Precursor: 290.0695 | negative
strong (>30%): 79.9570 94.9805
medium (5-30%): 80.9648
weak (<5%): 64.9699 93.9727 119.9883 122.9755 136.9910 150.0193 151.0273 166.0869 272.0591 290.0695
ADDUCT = [M-H]-
FORMULA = C11H17NO6S
INSTRUMENT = Orbitrap ID-X
COLLISION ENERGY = NCE 45
